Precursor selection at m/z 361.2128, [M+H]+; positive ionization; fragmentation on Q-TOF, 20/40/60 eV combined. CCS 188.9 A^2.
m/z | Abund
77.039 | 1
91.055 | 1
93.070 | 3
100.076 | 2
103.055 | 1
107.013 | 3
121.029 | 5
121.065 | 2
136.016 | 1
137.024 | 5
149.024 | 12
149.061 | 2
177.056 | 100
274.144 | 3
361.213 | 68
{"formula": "C20H28N2O4", "groups": "amide; tertiary amine; benzene ring; piperidine; morpholine", "smiles": "O=C(c1ccc2c(c1)OCCCO2)N1CCCC(CN2CCOCC2)C1"}
